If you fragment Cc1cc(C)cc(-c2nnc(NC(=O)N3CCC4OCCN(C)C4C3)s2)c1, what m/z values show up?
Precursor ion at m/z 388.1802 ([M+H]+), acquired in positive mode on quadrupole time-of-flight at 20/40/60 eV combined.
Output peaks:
strong (>30%): 157.1340 232.0543
medium (5-30%): 84.0809 88.0760 128.1073 131.0731 132.0811 388.1804
weak (<5%): 69.0087 82.0651 105.0703 116.0499 164.0536 173.0711 183.1128 234.0511
Ion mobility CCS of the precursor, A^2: 206.5
